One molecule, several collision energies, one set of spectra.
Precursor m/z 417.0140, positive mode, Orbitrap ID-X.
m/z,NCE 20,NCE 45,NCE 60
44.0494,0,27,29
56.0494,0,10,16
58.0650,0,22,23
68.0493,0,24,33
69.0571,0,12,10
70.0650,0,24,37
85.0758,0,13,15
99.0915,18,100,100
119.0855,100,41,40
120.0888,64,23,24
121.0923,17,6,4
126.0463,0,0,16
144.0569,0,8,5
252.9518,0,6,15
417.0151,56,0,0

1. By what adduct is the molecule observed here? [M+H]+
2. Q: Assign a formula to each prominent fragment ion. 126.0463 C10H6+; 99.0915 C5H11N2+; 85.0758 C4H9N2+; 70.0650 C4H8N+; 69.0571 C4H7N+; 68.0493 C4H6N+; 58.0650 C3H8N+; 56.0494 C3H6N+
3. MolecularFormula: C15H17IN2O2S
4. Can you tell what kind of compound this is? Benzenoids > Naphthalenes > Naphthalene sulfonic acids and derivatives
5. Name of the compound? ML-7
6. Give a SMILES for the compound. O=S(=O)(c1cccc2c(I)cccc12)N1CCCNCC1
